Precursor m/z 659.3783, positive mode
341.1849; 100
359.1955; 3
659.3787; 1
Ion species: [2M+Na]+. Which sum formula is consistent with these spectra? C18H26N2O3. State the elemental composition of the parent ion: C36H52N4NaO6+. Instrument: Bruker timsTOF Pro 2. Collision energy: 20/40/60 eV combined. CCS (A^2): 247.8.
